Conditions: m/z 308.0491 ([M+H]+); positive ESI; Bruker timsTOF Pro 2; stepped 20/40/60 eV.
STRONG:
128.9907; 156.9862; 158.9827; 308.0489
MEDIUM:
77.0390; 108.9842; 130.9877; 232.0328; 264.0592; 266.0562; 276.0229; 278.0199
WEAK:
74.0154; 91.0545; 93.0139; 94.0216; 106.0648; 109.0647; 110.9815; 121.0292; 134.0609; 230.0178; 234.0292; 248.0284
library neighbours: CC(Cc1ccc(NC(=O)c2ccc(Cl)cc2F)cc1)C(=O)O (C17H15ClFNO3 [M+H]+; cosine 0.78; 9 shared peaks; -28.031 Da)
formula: C15H11ClFNO3
fragments: 276.0229 C14H8ClFNO2+; 264.0592 C14H12ClFNO+; 232.0328 C13H8ClFN+; 156.9862 C7H3ClFO+; 128.9907 C6H3ClF+
diagnostic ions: 77.0390 = phenyl
groups: ester, amide, methoxy, benzene ring, aryl fluoride, aryl chloride
smiles: COC(=O)c1ccc(NC(=O)c2cc(Cl)ccc2F)cc1
